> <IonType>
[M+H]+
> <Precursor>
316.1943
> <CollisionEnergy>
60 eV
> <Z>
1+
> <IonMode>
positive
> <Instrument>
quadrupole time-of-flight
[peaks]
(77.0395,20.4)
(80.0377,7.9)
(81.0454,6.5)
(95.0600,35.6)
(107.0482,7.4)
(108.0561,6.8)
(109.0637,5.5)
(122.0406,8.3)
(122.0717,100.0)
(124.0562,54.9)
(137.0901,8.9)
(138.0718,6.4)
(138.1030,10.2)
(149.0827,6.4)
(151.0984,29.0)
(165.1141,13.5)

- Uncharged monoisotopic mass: 315.1859
- Parent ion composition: C17H23FN5+
- Annotate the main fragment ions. 124.0562 C7H7FN+, 122.0717 C6H8N3+, 95.0600 C5H7N2+
- Any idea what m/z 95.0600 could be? C5H7N2+
- Fragment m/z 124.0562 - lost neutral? C10H16N4
- Which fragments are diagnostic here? 77.0395 = phenyl
- Formula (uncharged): C17H22FN5
- Unsaturation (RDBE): 9
- Functional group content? aniline nitrogen, benzene ring, pyrimidine, aryl fluoride
- Compound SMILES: C1CN(c2ccnc(N(C)C)n2)CCCN1c1ccccc1F
- Name: 4-[4-(2-fluorophenyl)-1,4-diazepan-1-yl]-N,N-dimethylpyrimidin-2-amine
